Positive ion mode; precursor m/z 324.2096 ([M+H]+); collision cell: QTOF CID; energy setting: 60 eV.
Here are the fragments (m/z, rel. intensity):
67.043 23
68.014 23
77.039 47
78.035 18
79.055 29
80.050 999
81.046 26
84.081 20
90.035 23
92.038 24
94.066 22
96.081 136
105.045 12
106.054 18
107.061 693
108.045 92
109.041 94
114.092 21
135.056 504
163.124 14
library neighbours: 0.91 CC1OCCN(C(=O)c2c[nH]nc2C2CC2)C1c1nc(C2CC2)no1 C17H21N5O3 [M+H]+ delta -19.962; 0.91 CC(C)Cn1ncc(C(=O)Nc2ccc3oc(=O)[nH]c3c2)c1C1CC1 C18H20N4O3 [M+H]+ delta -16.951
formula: C17H26FN3O2
fragments: 135.056 C7H7N2O+, 108.045 C6H6NO+, 107.061 C6H7N2+, 96.081 C6H10N+, 77.039 C3H6FO+
rdbe: 6
groups: amide, alcohol, piperidine, pyrazole
name: {1-[5-cyclopropyl-1-(2-methylpropyl)-1H-pyrazole-4-carbonyl]-3-fluoropiperidin-3-yl}methanol
smiles: CC(C)Cn1ncc(C(=O)N2CCCC(F)(CO)C2)c1C1CC1
